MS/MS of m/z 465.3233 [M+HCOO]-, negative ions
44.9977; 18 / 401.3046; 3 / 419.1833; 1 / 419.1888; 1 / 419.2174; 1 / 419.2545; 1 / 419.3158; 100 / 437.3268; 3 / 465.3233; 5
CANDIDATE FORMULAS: C17H38F2N10 (+0.5 ppm), C19H44N6O2S (+1.1 ppm), C26H44O4 (+2.7 ppm), C26H45ClN2 (-4.8 ppm); 10 CHNOPSFCl formulas within 5 ppm
FORMULA: C26H44O4
PRECURSOR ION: C27H45O6-
FRAGMENTS: 419.3158 C26H43O4-, 401.3046 C26H41O3-, 44.9977 CHO2-
NEUTRAL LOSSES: CH2O2 (formic acid from the adduct) to 419.3158
CLASS: Steroids and steroid derivatives / Bile acids, alcohols and derivatives
SMILES: CCC1C(O)C2C3CCC(C(C)CCC(=O)O)C3(C)CCC2C2(C)CCC(O)CC12
NAME: Obeticholic acid
INSTRUMENT: Orbitrap ID-X, MSn scans merged into one pseudo-MS2
COLLISION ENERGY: merged NCE 15/20/40/60
